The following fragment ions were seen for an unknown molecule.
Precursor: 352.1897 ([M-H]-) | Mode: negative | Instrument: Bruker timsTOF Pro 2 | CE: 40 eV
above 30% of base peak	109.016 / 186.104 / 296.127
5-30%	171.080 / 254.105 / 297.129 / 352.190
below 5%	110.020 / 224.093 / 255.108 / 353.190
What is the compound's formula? C18H23N7O
Q: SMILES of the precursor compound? C(C)(C)(C)n1ncnc1NC(=O)c1cc(C2CC2)nc2c1c(C)nn2C
